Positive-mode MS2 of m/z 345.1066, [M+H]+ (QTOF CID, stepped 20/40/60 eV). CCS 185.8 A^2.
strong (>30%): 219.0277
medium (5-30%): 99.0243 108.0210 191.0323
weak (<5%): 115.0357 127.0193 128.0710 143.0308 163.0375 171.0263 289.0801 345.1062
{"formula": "C15H15F3N2O4", "rdbe": "8", "smiles": "CCc1onc(C)c1NC(=O)c1cc(O)cc(OCC(F)(F)F)c1"}
